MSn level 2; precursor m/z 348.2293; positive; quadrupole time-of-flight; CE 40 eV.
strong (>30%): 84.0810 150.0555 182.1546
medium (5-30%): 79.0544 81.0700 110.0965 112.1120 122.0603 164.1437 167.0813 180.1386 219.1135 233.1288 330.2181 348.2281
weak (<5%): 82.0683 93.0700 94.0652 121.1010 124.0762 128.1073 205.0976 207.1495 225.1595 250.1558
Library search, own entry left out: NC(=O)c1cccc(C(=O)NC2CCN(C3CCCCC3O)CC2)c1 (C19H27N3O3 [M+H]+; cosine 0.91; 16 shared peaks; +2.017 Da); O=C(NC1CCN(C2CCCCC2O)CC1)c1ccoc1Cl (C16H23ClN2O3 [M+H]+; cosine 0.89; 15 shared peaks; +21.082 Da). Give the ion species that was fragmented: [M+H]+. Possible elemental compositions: C19H29N3O3 (+3.3 ppm), C9H27F2N9O3 (+4.4 ppm), C19H29F4N (-4.6 ppm); 19 CHNOPSFCl formulas within 10 ppm. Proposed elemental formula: C19H29N3O3. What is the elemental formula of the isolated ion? C19H30N3O3+. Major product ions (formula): 330.2181 C19H28N3O2+, 219.1135 C12H15N2O2+, 182.1546 C11H20NO+, 150.0555 C8H8NO2+, 84.0810 C5H10N+. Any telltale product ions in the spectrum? 84.0810 = tetrahydropyridinium (piperidine type). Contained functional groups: amide, alcohol, tertiary amine, piperidine. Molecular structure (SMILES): Cc1nc(C2CC2)oc1C(=O)NC1CCN(C2CCCCC2O)CC1. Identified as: 2-cyclopropyl-N-[1-(2-hydroxycyclohexyl)piperidin-4-yl]-4-methyl-1,3-oxazole-5-carboxamide.
